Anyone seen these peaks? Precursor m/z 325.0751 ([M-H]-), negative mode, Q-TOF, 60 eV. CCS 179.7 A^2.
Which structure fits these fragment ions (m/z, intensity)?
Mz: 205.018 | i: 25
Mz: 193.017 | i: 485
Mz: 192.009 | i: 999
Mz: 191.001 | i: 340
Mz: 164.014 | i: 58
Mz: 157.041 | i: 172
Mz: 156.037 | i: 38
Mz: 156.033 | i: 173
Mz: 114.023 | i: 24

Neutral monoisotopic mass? 326.0822. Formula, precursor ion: C18H14ClN2O2-. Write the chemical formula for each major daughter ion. 193.017 C9H6ClN2O-, 191.001 C9H4ClN2O-, 157.041 C9H5N2O-, 156.033 C9H4N2O-. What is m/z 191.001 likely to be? C9H4ClN2O-. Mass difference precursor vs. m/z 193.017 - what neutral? C9H8O. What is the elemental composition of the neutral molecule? C18H15ClN2O2. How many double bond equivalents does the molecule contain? 12. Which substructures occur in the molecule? benzene ring, pyrimidine, aryl chloride. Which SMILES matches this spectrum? O=c1[nH]c(CCc2ccc3c(c2)CCO3)nc2ccc(Cl)cc12. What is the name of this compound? 6-chloro-2-[2-(2,3-dihydro-1-benzofuran-5-yl)ethyl]-3,4-dihydroquinazolin-4-one.
